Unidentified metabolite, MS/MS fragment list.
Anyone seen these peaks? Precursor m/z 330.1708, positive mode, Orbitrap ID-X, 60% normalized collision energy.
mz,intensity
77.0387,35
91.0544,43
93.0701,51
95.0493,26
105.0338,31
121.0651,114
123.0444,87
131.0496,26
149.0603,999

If [M+H]+ is correct, the neutral compound is 330.1708 - 1.0073 = 329.1635 Da.
Formula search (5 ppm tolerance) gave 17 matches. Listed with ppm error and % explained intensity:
C12H23N7O2S +0.4 ppm, 100%
C16H24FNO5 -1.0 ppm, 98%
C19H23NO4 +2.5 ppm, 100%
C17H25F2NOS +3.1 ppm, 23%
Coverage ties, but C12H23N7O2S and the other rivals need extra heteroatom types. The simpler C19H23NO4 is right (+2.5 ppm; RDBE 9).
Identify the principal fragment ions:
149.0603 C9H9O2+, loss of C10H15NO2
123.0444 C7H7O2+, loss of C12H17NO2
121.0651 C8H9O+, loss of C11H15NO3; methoxybenzyl
105.0338 C7H5O+, loss of C12H19NO3
93.0701 C7H9+, loss of C12H15NO4
91.0544 C7H7+, loss of C12H17NO4; benzyl/tropylium
77.0387 C6H5+, loss of C13H19NO4; phenyl
Pieces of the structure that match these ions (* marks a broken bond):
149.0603 *Cc1ccc2c(c1)OCCO2
Answer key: N-(2,3-dihydro-1,4-benzodioxin-6-ylmethyl)-2-(3,4-dimethoxyphenyl)ethanamine (C19H23NO4); SMILES COc1ccc(CCNCc2ccc3c(c2)OCCO3)cc1OC
